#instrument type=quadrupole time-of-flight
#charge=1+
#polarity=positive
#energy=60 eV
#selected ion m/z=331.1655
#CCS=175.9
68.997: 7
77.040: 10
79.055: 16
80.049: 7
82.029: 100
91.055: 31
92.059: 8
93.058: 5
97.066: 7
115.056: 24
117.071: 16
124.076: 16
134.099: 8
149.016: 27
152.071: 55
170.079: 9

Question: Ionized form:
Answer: [M+H]+
Question: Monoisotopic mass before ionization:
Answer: 330.1580
Question: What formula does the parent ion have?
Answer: C18H23N2O4+
Question: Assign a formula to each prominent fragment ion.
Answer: 152.071 C8H10NO2+; 124.076 C7H10NO+; 117.071 C9H9+; 115.056 C9H7+; 91.055 C7H7+; 82.029 C4H4NO+; 79.055 C6H7+; 77.040 C6H5+
Question: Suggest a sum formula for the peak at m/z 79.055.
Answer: C6H7+
Question: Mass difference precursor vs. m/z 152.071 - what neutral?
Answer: C10H13NO2
Question: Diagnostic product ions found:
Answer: 77.040 = phenyl
Question: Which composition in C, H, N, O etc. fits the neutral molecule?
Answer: C18H22N2O4
Question: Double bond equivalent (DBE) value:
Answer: 9
Question: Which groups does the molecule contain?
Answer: carboxylic acid; amide; benzene ring
Question: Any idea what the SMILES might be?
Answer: Cc1noc(C(C)C)c1C(=O)NCC(C)(C(=O)O)c1ccccc1
